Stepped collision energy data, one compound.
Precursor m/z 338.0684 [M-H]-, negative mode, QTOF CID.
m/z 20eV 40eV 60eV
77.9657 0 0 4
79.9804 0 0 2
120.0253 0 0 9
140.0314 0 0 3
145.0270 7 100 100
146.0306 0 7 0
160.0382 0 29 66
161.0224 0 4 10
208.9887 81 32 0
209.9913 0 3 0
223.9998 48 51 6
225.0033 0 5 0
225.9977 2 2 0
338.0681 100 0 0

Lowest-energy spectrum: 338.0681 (C13H15F3NO4S-) on top. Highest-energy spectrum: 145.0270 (C7H4F3-) on top.
1. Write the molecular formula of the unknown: C13H16F3NO4S
2. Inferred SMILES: CC(C)CC(NS(=O)(=O)c1cccc(C(F)(F)F)c1)C(=O)O
